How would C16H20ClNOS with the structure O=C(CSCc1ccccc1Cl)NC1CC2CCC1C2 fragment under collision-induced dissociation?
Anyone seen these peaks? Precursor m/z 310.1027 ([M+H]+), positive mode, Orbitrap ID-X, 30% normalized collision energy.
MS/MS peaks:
95.085  62 "C7H11+", 112.112  3 "C7H14N+", 125.015  100 "C7H6Cl+"
171.003  20 "C8H8ClS+", 216.025  29 "C9H11ClNOS+", 310.103  2 "C16H21ClNOS+"
